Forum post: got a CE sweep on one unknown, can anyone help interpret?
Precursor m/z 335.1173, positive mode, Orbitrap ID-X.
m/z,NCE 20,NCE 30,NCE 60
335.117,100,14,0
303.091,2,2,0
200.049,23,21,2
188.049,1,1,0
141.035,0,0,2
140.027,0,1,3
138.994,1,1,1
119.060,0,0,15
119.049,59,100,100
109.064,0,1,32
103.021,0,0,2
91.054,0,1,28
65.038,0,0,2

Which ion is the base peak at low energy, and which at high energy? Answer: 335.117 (C15H19N4O3S+) and 119.049 (C8H7O+), respectively.
adduct: [M+H]+
formula: C15H18N4O3S
smiles: COC(=O)CSc1nnc(CNC(=O)c2cccc(C)c2)n1C
